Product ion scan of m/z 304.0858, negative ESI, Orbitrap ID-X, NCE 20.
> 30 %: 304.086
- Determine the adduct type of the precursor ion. [M-H]-
- What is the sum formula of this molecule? C15H16ClN3O2
